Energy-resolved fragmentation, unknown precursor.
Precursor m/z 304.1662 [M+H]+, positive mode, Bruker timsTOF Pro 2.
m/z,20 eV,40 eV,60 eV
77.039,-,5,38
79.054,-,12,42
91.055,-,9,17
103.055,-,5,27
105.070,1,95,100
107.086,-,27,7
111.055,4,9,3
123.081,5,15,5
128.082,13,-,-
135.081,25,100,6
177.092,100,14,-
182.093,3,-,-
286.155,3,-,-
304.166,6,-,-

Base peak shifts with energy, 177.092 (C11H13O2+) first, then 105.070 (C8H9+) at the top of the ramp.
1. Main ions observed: 177.092 C11H13O2+, 135.081 C9H11O+, 128.082 C5H10N3O+, 123.081 C8H11O+, 107.086 C8H11+, 105.070 C8H9+, 103.055 C8H7+, 91.055 C7H7+
2. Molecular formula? C16H21N3O3
3. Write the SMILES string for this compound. Cc1noc(C(C)NC(=O)CCOc2ccc(C)c(C)c2)n1
